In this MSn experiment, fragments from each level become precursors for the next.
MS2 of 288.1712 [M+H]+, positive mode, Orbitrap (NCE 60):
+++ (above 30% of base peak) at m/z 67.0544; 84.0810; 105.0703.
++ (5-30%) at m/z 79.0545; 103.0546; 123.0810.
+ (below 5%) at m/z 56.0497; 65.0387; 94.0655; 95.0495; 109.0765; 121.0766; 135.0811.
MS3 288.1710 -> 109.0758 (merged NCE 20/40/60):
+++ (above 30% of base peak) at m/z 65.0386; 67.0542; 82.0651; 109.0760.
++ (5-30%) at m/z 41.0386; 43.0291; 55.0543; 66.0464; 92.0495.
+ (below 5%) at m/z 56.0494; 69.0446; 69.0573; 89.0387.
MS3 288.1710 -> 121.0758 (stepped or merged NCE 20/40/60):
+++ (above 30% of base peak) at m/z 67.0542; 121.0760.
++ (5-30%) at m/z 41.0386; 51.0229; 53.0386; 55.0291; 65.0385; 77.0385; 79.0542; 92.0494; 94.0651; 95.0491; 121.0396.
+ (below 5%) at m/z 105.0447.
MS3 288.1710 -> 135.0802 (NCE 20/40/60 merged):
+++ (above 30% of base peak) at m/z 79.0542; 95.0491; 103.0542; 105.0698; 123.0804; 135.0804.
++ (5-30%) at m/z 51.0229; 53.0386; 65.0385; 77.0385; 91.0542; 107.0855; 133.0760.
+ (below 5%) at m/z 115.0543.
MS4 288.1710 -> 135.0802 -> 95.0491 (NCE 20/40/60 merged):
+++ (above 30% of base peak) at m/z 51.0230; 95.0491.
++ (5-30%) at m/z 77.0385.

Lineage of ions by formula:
C16H22N3O2+ -(C10H13NO2)-> C6H9N2+
C16H22N3O2+ -(C9H13NO2)-> C7H9N2+
C16H22N3O2+ -(C7H11N3O)-> C9H11O+ -(C3H4)-> C6H7O+
1. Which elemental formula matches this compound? C16H21N3O2
2. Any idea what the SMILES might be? Cc1ccc(C)c(OCc2nc(C3(N)CCCC3)no2)c1
